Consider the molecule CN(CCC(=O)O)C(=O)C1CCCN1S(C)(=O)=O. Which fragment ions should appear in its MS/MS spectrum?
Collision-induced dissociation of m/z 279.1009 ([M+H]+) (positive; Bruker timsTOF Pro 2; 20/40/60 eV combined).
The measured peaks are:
70.066 108
148.044 999
219.080 203
261.091 266
